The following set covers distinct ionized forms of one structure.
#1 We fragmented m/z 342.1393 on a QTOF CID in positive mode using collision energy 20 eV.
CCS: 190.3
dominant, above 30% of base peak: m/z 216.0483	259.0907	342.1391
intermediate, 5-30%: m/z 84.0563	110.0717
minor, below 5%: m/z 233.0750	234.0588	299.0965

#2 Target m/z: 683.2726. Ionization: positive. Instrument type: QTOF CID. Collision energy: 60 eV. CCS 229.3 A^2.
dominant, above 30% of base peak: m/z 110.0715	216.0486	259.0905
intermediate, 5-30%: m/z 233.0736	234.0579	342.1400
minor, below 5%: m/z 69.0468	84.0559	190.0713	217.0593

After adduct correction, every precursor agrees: 341.1320 from 342.1393 as [M+H]+, 341.1327 from 683.2726 as [2M+H]+.
1. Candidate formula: C17H19N5OS
2. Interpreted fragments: from the [2M+H]+ precursor, 342.1400 C17H20N5OS+, 259.0905 C14H15N2OS+, 233.0736 C12H13N2OS+, 216.0486 C12H10NOS+, 110.0715 C5H8N3+
3. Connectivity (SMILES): Cc1ccc(-c2nc(C(=O)NC(C)c3nncn3C)cs2)c(C)c1
